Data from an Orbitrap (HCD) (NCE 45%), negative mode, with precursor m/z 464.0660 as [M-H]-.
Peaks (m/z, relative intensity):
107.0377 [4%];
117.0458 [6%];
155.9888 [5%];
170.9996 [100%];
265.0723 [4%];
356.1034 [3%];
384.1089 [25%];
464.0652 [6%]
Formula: C21H15N5O6S. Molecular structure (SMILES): O=c1c(N=Nc2ccc(S(=O)(=O)O)cc2)c(-c2ccc([N+](=O)[O-])cc2)[nH]n1-c1ccccc1. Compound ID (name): PHPS1.
